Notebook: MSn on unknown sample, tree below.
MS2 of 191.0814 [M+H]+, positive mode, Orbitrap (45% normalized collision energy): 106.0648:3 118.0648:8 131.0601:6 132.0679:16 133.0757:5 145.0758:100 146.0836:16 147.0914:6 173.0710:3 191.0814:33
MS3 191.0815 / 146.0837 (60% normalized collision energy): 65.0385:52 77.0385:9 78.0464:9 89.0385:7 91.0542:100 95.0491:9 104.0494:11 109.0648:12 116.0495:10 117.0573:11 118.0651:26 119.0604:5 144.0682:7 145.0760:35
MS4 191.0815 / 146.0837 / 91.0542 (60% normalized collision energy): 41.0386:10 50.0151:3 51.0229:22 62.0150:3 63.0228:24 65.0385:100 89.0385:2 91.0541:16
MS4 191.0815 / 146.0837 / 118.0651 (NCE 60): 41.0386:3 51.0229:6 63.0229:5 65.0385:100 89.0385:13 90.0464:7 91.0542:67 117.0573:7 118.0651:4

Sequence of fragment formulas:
C10H11N2O2+, minus CHO2 gives C9H10N2+, minus CH2N gives C8H8N+
formula	C10H10N2O2
smiles	Cc1ccc2c(c1)ncn2CC(=O)O
